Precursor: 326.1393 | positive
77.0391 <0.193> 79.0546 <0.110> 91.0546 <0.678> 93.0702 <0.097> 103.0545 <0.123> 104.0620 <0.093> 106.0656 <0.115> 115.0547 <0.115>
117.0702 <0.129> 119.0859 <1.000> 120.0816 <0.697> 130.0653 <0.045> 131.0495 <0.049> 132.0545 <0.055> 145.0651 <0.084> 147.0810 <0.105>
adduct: [M+H]+
candidate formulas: C19H19NO4 (+1.9 ppm), C11H24ClN5O2S (-5.8 ppm), C11H21ClF5N3 (-7.4 ppm), C16H23NO4S (-8.5 ppm); 44 CHNOPSFCl formulas within 10 ppm
formula: C19H19NO4
fragments: 120.0816 C8H10N+, 119.0859 C9H11+, 117.0702 C9H9+, 91.0546 C7H7+, 77.0391 C6H5+
smiles: Cc1cc2c(cc1C)C(C(=O)Nc1cccc(CC(=O)O)c1)CO2
instrument: Bruker timsTOF Pro 2
collision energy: 60 eV
ccs: 179.4
